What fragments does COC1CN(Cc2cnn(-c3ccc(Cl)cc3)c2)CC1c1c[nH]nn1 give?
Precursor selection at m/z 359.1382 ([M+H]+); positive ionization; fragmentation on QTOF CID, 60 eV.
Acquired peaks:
155.0610 [100] "C10H7N2+"; 111.0002 [27] "C6H4Cl+"; 191.0377 [21] "C10H8ClN2+"; 164.0267 [17]; 162.0111 [17] "C9H5ClN+"; 138.0111 [15]; 128.0500 [10] "C9H6N+"; 129.0561 [9]; 137.0156 [6]; 151.0193 [5]; 101.0389 [4]; 102.0466 [3]; 75.0228 [3] "C6H3+"; 130.0638 [3]; 152.0139 [3]
CCS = 191.7
